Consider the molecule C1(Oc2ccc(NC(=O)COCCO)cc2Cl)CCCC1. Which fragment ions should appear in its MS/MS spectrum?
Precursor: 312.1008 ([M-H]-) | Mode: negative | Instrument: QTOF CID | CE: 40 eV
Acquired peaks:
(243.0306 31);
(167.9856 999);
(140.9987 150);
(132.0099 21)
CCS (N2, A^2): 178.5
